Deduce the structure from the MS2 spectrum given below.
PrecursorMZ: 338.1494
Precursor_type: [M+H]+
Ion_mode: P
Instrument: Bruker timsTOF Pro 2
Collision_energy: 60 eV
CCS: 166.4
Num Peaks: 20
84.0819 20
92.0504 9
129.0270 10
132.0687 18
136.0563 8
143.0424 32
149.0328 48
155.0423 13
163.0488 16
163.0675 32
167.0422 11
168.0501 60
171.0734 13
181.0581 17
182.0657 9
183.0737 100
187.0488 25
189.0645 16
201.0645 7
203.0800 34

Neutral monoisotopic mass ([M+H]+): 338.1494 - 1.0073 = 337.1421 Da
50 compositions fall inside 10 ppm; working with C14H19F4N3O2 (+2.3 ppm; RDBE 5).
MS2 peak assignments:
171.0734 C8H9F2N2+, loss of C6H11F2NO2
132.0687 C8H8N2+, loss of C6H12F4NO2
92.0504 C3H7FNO+, loss of C11H13F3N2O
84.0819 C5H10N+, loss of C9H10F4N2O2
Possible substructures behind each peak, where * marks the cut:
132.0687 *CC1CCc2nc(*)cn2C1
Confirmed: CN(CC1CCc2nc(C(F)(F)F)cn2C1)C(=O)OCCCF (C14H19F4N3O2).
